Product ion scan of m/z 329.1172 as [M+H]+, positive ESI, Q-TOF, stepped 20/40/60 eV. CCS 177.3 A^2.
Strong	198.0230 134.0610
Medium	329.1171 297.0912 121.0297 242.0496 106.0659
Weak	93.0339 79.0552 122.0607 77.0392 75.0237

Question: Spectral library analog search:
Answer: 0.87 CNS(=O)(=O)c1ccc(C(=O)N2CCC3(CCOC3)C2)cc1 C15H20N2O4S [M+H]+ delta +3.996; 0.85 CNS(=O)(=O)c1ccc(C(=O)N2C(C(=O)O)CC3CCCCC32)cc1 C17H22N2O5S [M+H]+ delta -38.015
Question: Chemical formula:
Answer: C14H20N2O5S
Question: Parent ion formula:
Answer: C14H21N2O5S+
Question: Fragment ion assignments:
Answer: 297.0912 C13H17N2O4S+; 242.0496 C10H12NO4S+; 198.0230 C8H8NO3S+; 134.0610 C8H8NO+; 106.0659 C7H8N+
Question: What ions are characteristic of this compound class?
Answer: 77.0392 = phenyl
Question: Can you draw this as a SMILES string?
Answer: CNS(=O)(=O)c1ccc(C(=O)N2CCOC(COC)C2)cc1
